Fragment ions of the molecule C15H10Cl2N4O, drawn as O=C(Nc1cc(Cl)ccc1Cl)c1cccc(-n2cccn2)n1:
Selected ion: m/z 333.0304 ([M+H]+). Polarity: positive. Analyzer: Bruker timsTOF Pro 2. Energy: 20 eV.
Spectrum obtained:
144.056 97
162.067 8
172.051 100
190.062 6
315.021 7
333.031 35
Ion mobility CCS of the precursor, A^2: 175.1
